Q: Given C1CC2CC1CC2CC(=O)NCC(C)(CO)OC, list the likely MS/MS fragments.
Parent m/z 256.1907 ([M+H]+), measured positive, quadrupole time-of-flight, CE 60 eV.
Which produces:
67.055:11[C5H7+] 77.039:7 79.055:12[C6H7+] 81.071:17[C6H9+] 91.055:7[C7H7+] 93.070:12[C7H9+] 95.086:100[C7H11+] 107.086:2[C8H11+] 109.102:26[C8H13+]
Collision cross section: 162.8
